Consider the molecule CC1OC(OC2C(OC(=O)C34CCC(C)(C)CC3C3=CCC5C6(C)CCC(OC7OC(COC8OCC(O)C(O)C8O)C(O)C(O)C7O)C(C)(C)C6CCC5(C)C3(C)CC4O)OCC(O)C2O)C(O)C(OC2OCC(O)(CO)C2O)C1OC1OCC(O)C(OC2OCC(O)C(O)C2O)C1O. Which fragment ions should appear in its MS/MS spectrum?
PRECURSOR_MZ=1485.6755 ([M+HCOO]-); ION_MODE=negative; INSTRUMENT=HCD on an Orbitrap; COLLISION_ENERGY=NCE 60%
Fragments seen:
MZ = 71.0135,73.0291,85.0290,89.0243,113.0241,115.0396,131.0347
abundance = 0.89,0.51,1.00,0.43,0.54,0.57,0.58
